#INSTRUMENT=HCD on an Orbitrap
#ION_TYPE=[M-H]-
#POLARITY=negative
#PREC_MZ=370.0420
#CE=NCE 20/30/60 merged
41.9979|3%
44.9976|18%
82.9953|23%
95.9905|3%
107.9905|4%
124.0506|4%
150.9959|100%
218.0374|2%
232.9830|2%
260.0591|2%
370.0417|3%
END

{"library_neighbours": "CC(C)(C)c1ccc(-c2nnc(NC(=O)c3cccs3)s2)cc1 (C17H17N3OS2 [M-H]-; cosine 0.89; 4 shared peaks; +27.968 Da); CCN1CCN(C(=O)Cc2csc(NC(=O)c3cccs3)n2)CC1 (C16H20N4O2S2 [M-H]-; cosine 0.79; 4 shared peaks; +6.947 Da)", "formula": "C16H13N5O2S2", "diagnostic_ions": "41.9979 = cyanate", "smiles": "Cn1nccc1C(=O)NCc1ccc(-c2nc(-c3cccs3)no2)s1", "name": "1-METHYL-N-({5-[3-(THIOPHEN-2-YL)-1,2,4-OXADIAZOL-5-YL]THIOPHEN-2-YL}METHYL)-1H-PYRAZOLE-5-CARBOXAMIDE"}
